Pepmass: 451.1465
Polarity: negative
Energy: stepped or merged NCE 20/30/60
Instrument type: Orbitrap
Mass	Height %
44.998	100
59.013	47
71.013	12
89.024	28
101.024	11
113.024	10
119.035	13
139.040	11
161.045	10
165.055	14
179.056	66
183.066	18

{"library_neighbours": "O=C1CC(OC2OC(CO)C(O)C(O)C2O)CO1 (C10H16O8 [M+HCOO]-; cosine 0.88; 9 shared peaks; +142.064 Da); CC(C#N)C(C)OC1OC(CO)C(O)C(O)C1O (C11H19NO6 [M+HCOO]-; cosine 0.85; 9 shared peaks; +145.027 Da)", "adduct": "[M+HCOO]-", "formula": "C17H26O11", "class": "Lipids and lipid-like molecules > Prenol lipids > Terpene glycosides", "np_class": "Terpenoids / Monoterpenoids / Iridoids monoterpenoids", "smiles": "CC(=O)OC1(C)CC(O)C2(O)C=COC(OC3OC(CO)C(O)C(O)C3O)C12", "name": "8-O-Acetylharpagide", "main_family": "Lamiaceae"}
